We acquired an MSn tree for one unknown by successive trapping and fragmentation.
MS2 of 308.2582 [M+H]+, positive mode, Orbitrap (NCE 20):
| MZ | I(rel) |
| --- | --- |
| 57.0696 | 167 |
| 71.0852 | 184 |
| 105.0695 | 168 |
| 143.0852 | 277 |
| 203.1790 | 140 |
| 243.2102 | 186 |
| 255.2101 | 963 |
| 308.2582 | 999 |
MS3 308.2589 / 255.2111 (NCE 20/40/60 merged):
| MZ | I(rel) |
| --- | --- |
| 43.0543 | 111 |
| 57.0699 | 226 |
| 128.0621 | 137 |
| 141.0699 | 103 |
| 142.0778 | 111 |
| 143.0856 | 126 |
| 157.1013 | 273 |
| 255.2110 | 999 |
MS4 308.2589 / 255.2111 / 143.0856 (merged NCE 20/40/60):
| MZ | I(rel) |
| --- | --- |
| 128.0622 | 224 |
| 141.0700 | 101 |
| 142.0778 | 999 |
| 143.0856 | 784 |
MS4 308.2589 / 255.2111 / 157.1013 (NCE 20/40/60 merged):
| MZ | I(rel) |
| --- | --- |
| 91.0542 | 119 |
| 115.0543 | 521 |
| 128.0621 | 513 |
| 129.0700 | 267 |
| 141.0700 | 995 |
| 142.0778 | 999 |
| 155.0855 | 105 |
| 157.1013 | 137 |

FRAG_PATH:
C19H34NO2+, minus H7NO2 gives C19H27+, minus C8H16 gives C11H11+
C19H34NO2+, minus H7NO2 gives C19H27+, minus C7H14 gives C12H13+
Question: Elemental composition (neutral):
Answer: C19H33NO2
Question: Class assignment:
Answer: Organic nitrogen compounds > Organonitrogen compounds > Amines
Question: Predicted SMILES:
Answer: CCCCCCCCc1ccc(CCC(N)(CO)CO)cc1
Question: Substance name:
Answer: Fingolimod
